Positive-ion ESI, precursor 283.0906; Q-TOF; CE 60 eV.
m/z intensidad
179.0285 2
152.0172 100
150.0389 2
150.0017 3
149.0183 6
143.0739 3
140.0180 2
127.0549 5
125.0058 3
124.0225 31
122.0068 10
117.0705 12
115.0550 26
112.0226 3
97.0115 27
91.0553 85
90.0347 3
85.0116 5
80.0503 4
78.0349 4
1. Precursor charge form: [M+H]+
2. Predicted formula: C16H14N2OS
3. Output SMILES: Cc1cc2c(=O)[nH]c(C3CC3c3ccccc3)nc2s1
